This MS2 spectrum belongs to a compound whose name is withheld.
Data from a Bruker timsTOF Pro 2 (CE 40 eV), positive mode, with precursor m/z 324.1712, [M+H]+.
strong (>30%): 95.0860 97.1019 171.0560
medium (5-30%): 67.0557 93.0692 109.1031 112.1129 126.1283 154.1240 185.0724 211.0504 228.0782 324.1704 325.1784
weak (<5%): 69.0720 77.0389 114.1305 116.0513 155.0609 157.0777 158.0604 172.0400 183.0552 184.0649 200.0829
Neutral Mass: 323.1634
Precursor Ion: C19H22N3O2+
Fragments: 228.0782 C12H10N3O2+, 171.0560 C10H7N2O+, 126.1283 C8H16N+, 97.1019 C7H13+, 95.0860 C7H11+
Formula: C19H21N3O2
Rdbe: 11
Groups: amide, nitrile, benzene ring, pyridine
Smiles: CC1CCC(NC(=O)Cn2cc(C#N)c(=O)c3ccccc32)CC1
